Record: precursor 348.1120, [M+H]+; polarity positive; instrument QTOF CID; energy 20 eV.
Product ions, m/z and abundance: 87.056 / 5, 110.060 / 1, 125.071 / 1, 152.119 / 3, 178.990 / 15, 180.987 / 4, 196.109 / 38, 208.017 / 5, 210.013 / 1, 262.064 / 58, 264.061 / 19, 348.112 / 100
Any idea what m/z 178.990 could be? C9H4ClO2+
What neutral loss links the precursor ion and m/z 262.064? C3H6N2O
Determine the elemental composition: C17H18ClN3O3
What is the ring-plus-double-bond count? 10
Tentative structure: O=C(c1cc2cc(Cl)ccc2o1)N1CCC(N2CCNC2=O)CC1
